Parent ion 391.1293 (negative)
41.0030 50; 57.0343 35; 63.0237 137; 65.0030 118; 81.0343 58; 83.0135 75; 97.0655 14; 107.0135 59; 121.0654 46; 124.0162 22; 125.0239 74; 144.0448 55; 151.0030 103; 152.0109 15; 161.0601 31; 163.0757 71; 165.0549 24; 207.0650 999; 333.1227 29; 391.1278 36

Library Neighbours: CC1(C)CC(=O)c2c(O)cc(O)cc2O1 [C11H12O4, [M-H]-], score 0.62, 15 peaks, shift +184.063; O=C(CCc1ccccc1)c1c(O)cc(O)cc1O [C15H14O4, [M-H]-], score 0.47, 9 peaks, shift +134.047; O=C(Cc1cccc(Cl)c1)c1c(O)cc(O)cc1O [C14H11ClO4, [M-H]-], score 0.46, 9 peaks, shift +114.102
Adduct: [M-H]-
Formula: C22H20N2O5
Precursor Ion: C22H19N2O5-
Rdbe: 14
Smiles: CC1(C)CC(=O)c2c(O)cc(OCC(=O)Nc3cccc4ncccc34)cc2O1
Instrument: Orbitrap ID-X, MSn scans merged into one pseudo-MS2
Collision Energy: merged NCE 20/30/40/60
